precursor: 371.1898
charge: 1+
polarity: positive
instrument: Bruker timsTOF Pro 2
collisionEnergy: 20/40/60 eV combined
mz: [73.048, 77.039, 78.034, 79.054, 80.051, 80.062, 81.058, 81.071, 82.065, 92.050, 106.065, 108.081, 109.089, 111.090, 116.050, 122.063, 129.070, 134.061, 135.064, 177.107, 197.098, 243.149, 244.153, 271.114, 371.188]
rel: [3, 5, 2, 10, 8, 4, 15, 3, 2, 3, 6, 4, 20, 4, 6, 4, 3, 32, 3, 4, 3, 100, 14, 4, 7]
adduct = [M+H]+
neutral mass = 370.1827
formula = C20H26N4OS
diagnostic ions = 77.039 = phenyl
name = 3-[(1-{methyl[(1,3-thiazol-2-yl)methyl]amino}-6-azaspiro[2.5]octan-6-yl)methyl]benzamide
smiles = C12(CCN(Cc3cccc(C(N)=O)c3)CC1)CC2N(C)Cc1nccs1
